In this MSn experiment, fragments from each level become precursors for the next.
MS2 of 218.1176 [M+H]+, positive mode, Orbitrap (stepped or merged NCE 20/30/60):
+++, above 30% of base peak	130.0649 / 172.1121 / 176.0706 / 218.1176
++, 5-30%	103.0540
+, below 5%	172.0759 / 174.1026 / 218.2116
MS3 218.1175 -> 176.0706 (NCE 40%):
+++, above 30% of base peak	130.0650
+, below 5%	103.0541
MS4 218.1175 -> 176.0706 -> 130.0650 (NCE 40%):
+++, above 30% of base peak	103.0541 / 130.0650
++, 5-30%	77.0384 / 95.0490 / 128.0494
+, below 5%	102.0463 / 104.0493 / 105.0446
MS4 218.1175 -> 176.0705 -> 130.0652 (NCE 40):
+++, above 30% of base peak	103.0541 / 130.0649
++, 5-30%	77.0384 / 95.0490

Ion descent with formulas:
C13H16NO2+ -(C3H6)-> C10H10NO2+ -(CH2O2)-> C9H8N+
C13H16NO2+ -(C3H6)-> C10H10NO2+ -(CH2O2)-> C9H8N+
1. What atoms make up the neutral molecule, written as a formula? C13H15NO2
2. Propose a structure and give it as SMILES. CC(C)n1cc(CC(=O)O)c2ccccc21
